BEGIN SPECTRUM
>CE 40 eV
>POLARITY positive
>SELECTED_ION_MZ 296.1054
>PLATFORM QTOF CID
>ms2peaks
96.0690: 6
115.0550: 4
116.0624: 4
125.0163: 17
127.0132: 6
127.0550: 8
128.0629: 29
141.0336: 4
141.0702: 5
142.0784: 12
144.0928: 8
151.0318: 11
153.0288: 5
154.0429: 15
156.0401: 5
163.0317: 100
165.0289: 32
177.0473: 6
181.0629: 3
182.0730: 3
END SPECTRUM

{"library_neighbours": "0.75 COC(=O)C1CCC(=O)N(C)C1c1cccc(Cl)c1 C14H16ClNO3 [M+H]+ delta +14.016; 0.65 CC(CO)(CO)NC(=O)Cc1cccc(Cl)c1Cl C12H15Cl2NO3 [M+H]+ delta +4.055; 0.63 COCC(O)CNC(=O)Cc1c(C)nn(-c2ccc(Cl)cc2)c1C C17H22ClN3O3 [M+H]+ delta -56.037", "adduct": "[M+H]+", "neutral_mass": "295.0975", "candidate_formulas": "C15H18ClNO3 (+2.0 ppm), C14H18NO4P (+2.6 ppm), C13H14F5NO (-4.9 ppm), C18H14FNO2 (-9.3 ppm), C9H16F2N5O2P (-9.6 ppm); 35 CHNOPSFCl formulas within 10 ppm", "formula": "C15H18ClNO3", "fragments": "163.0317 C10H8Cl+; 154.0429 C8H9ClN+; 142.0784 C11H10+; 128.0629 C10H8+; 125.0163 C7H6Cl+", "smiles": "CC(=O)OCC1CCC(=O)N(C)C1c1cccc(Cl)c1"}
